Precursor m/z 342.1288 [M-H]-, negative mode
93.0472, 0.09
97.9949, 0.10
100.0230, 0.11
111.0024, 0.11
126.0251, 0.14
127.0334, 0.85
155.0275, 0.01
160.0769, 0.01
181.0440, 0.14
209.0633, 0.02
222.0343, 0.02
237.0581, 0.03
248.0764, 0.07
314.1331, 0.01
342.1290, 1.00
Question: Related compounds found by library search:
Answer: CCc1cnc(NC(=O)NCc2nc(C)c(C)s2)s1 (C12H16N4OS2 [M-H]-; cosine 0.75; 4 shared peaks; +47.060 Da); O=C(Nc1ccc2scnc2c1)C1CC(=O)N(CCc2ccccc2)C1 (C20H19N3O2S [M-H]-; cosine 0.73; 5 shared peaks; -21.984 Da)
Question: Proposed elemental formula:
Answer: C18H21N3O2S
Question: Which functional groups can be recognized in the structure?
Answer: amide; lactam; benzene ring; thiazole
Question: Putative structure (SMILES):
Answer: CCc1ncsc1NC(=O)C1CCC(=O)N1Cc1ccc(C)cc1
Question: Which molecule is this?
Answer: N-(4-ethyl-1,3-thiazol-5-yl)-1-[(4-methylphenyl)methyl]-5-oxopyrrolidine-2-carboxamide
Question: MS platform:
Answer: Bruker timsTOF Pro 2
Question: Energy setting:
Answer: 40 eV
Question: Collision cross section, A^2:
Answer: 185.3
